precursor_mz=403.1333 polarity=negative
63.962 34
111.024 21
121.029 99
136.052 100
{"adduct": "[M-H]-", "neutral_mass": "404.1406", "candidate_formulas": "C20H24N2O5S (0.0 ppm), C13H19ClF2N10O (+1.5 ppm), C23H29ClS2 (+1.6 ppm), C21H25O6P (+4.2 ppm); 83 CHNOPSFCl formulas within 5 ppm", "formula": "C20H24N2O5S", "fragments": "63.962 O2S-", "smiles": "COc1ccc(CC(=O)Nc2cc(N3CCCS3(=O)=O)ccc2C)cc1OC", "instrument": "Orbitrap ID-X", "collision_energy": "NCE 60%"}
